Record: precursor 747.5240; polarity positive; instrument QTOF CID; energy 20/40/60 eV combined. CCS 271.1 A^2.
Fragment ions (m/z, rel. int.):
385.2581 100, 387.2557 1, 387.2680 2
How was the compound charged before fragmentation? [2M+Na]+
Best-fit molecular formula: C20H34N4O2
Elemental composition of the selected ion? C40H68N8NaO4+
Product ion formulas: 385.2581 C20H34N4NaO2+
